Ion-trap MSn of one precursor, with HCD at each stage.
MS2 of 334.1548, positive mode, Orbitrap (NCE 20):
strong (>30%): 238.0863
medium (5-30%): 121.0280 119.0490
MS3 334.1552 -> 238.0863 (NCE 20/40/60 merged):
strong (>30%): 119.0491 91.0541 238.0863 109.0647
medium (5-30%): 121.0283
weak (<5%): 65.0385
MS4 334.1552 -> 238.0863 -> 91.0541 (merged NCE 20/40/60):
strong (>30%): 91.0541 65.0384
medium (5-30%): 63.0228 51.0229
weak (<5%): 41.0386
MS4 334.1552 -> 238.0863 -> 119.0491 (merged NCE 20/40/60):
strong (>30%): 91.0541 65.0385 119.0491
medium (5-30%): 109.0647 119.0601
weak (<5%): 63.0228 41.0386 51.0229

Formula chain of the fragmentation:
C20H20N3O2+ -(C5H8N2)-> C15H12NO2+ -(C8H5NO2)-> C7H7+
C20H20N3O2+ -(C5H8N2)-> C15H12NO2+ -(C7H5NO)-> C8H7O+
ADDUCT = [M+H]+
FORMULA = C20H19N3O2
SMILES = Cc1cccc(C(=O)Nc2ccc(C(=O)n3nc(C)cc3C)cc2)c1
